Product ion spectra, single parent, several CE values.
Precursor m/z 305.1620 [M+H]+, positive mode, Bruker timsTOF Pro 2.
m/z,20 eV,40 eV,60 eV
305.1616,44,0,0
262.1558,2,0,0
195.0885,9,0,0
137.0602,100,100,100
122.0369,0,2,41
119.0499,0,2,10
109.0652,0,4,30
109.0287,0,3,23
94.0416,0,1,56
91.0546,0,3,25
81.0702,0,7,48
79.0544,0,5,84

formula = C15H20N4O3
smiles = CC(C)c1occc1C(=O)N1CCCC(c2nnc(N)o2)C1
